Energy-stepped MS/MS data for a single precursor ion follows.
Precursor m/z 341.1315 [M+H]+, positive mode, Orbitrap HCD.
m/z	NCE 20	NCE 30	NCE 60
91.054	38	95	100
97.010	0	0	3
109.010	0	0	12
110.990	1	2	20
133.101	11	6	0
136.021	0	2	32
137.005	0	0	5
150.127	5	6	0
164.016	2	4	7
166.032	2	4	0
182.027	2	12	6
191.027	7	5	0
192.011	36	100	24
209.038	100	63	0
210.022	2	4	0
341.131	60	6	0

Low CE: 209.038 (C9H9N2O2S+) most intense. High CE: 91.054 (C7H7+) most intense.
- Top-ranked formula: C19H20N2O2S
- Annotation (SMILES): c1cccc(CCC(C)NC(=O)Cc2cc(-c3cccs3)on2)c1
